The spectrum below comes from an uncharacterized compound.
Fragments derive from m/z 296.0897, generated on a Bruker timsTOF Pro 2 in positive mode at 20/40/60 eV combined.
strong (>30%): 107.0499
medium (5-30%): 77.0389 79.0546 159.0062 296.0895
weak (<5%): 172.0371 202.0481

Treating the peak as [M+H]+ leaves a neutral of 296.0897 - 1.0073 = 295.0824 Da.
Accurate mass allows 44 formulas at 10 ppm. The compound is C15H12F3NO2 (+1.4 ppm, 9 rings plus double bonds).
What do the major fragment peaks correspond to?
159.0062 C7H2F3O+, loss of C8H11NO
79.0546 C6H7+, loss of C9H6F3NO2
77.0389 C6H5+, loss of C9H8F3NO2; phenyl
The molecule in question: 2,3,4-trifluoro-N-[(3-hydroxyphenyl)methyl]-N-methylbenzamide (C15H12F3NO2), SMILES CN(Cc1cccc(O)c1)C(=O)c1ccc(F)c(F)c1F.
